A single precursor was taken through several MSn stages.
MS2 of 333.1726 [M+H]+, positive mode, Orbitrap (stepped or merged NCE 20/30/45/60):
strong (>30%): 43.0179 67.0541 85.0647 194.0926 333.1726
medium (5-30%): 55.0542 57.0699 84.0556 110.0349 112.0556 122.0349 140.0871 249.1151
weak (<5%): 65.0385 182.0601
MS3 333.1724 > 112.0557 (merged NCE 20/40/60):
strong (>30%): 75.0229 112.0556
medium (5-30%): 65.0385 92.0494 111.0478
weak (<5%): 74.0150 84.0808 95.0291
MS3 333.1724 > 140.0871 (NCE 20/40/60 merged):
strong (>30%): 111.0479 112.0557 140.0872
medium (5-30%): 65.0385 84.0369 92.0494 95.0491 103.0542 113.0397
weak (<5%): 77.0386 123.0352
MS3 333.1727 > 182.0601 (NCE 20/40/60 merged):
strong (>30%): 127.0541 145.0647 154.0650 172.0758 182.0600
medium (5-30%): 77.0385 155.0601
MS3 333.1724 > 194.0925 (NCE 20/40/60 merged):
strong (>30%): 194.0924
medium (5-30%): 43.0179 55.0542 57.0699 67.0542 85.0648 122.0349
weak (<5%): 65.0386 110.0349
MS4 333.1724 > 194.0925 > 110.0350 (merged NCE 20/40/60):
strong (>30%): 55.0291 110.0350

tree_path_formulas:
C17H22FN4O2+ -(C11H15N3O2)-> C6H7FN+
C17H22FN4O2+ -(C9H11N3O2)-> C8H11FN+
C17H22FN4O2+ -(C8H10FN)-> C9H12N3O2+ -(C5H8O)-> C4H4N3O+
- So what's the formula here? C17H21FN4O2
- Molecular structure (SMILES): CCc1ccc(NC(=O)Nc2cnn(CC3CCCO3)c2)cc1F
